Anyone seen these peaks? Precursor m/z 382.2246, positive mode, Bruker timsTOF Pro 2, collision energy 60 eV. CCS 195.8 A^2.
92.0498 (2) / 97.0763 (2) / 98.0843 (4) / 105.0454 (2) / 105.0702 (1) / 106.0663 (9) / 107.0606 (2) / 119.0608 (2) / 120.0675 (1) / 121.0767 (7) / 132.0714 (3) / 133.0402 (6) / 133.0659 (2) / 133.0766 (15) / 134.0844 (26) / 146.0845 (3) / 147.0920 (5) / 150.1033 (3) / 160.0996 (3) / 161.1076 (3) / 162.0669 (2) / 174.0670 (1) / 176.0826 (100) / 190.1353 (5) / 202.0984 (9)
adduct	[M+H]+
formula	C21H27N5O2
fragments	202.0984 C11H12N3O+; 176.0826 C9H10N3O+; 134.0844 C8H10N2+; 133.0766 C8H9N2+; 106.0663 C7H8N+
name	3-(2-hydroxy-2,3-dihydro-1H-inden-1-yl)-1-{[6-(4-methylpiperazin-1-yl)pyridin-3-yl]methyl}urea
smiles	CN1CCN(c2ccc(CNC(=O)NC3c4ccccc4CC3O)cn2)CC1
